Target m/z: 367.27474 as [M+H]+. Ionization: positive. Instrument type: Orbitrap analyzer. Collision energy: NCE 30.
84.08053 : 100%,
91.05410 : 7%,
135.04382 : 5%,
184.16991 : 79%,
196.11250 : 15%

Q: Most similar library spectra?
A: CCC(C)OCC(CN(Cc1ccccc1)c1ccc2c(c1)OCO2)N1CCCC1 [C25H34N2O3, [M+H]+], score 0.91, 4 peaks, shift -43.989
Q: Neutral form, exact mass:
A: 366.2671
Q: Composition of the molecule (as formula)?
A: C24H34N2O
Q: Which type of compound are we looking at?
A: Benzene and substituted derivatives / Phenylmethylamines
Q: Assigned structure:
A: CC(C)COCC(CN(Cc1ccccc1)c1ccccc1)N1CCCC1
Q: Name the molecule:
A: bepridil
